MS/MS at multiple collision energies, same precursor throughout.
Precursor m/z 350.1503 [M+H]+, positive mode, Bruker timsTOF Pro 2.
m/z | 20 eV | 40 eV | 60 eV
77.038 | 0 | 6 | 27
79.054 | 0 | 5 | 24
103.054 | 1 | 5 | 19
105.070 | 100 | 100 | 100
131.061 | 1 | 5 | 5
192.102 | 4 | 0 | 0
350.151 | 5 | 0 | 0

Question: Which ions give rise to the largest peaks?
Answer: 105.070 C8H9+, 103.054 C8H7+, 79.054 C6H7+, 77.038 C6H5+
Question: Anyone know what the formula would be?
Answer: C20H19N3O3
Question: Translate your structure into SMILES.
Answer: c1cccc2ncc(C(=O)N(CC(=O)OC)Cc3ccccc3C)nc12
